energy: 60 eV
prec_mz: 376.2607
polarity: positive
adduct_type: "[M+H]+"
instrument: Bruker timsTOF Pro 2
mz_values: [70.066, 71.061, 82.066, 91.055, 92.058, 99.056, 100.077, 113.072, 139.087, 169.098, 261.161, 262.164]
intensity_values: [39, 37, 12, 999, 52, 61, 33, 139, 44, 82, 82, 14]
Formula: C21H33N3O3. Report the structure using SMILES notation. CC1(C)COCCN1CCNC(=O)N1CCC(COCc2ccccc2)C1.
